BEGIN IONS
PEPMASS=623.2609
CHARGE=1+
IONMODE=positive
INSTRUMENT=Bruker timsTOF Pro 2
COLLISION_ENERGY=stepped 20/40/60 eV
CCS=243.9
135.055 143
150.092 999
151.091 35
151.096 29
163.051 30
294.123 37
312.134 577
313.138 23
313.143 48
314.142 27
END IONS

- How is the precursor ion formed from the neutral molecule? [2M+H]+
- Neutral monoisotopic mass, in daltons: 311.1270
- Formula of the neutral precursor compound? C17H17N3O3
- Annotate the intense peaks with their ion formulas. 312.134 C17H18N3O3+; 294.123 C17H16N3O2+; 150.092 C9H12NO+; 135.055 C7H7N2O+
- What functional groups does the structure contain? amide; phenol; benzene ring; pyridine
- Canonical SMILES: O=C(NCC(=O)N1CCCc2cccc(O)c21)c1cccnc1
